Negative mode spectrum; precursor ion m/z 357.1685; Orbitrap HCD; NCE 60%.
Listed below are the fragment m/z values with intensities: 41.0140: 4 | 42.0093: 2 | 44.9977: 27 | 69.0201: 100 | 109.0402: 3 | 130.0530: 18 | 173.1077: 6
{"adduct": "[M+HCOO]-", "neutral_mass": "312.1699", "precursor_ion": "C17H21N6O3-", "fragments": "173.1077 C11H13N2-, 130.0530 C8H6N2-, 69.0201 CHN4-", "formula": "C16H20N6O", "rdbe": "10", "groups": "amide, benzene ring, indole", "smiles": "CC(C)n1ccc2c(NC(=O)CCCn3cnnn3)cccc21"}
